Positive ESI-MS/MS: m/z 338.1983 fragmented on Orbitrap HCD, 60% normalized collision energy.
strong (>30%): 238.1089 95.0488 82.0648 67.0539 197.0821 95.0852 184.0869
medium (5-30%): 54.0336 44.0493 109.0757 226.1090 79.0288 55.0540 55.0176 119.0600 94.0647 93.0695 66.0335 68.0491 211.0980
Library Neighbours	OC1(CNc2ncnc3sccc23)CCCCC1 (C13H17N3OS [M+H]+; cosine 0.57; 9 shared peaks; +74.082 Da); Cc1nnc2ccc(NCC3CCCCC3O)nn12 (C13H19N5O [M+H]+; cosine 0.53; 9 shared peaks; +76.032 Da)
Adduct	[M+H]+
Neutral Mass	337.1903
Formula	C19H23N5O
Fragments	238.1089 C13H12N5+, 197.0821 C11H9N4+, 95.0488 C6H7O+, 82.0648 C5H8N+, 67.0539 C5H7+
Smiles	CN(CC1CCCCC1O)c1ccc2nnc(-c3ccccc3)n2n1
